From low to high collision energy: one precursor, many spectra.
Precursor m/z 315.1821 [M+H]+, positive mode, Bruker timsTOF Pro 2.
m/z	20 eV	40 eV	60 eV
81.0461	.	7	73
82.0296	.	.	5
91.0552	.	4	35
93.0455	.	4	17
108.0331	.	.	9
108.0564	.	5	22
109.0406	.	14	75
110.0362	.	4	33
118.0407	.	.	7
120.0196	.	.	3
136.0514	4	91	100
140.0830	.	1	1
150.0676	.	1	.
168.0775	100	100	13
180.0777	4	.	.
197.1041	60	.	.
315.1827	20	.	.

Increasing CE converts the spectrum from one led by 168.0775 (C7H10N3O2+) to one led by 136.0514 (C6H6N3O+).
Fragments: 197.1041 C8H13N4O2+; 168.0775 C7H10N3O2+; 136.0514 C6H6N3O+; 110.0362 C4H4N3O+; 109.0406 C5H5N2O+; 108.0564 C5H6N3+; 93.0455 C5H5N2+; 91.0552 C7H7+
Formula: C17H22N4O2
Smiles: COCCn1cc(NC(=O)N2CC(C)C2c2ccccc2)cn1
